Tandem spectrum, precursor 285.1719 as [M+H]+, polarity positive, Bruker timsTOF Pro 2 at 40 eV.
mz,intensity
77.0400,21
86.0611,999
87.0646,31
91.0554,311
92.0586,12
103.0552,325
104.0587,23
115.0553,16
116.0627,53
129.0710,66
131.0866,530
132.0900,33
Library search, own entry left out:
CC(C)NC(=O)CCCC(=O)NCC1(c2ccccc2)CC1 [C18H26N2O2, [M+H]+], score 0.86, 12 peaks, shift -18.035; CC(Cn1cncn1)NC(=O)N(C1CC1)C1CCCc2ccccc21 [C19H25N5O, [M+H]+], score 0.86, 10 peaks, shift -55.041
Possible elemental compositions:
C13H21FN4O2 (-0.8 ppm), C14H25N2O2P (-2.6 ppm), C16H20N4O (+3.2 ppm), C12H26ClFN2O2 (-7.3 ppm); 16 CHNOPSFCl formulas within 10 ppm
Formula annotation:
C16H20N4O
Best-matching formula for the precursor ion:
C16H21N4O+
Indicative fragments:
77.0400 = phenyl
Top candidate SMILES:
O=C(CCCn1cncn1)NC1(c2ccccc2)CCC1
